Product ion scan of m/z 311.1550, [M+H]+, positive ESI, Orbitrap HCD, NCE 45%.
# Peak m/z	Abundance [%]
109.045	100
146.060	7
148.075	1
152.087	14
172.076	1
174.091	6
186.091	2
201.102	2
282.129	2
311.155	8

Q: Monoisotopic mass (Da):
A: 310.1481
Q: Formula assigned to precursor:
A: C19H20FN2O+
Q: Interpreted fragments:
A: 152.087 C9H11FN+; 146.060 C9H8NO+; 109.045 C7H6F+
Q: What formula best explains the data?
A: C19H19FN2O
Q: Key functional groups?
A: tertiary amine, benzene ring, piperidine, aryl fluoride
Q: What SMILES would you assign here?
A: Fc1ccccc1CN1CCCC(c2nc3ccccc3o2)C1
